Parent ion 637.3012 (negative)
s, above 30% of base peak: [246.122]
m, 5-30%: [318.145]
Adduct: [2M-H]-
Formula: C16H21N3O4
Fragments: 318.145 C16H20N3O4-
Instrument: Bruker timsTOF Pro 2
Collision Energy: 40 eV
Ccs: 249.5
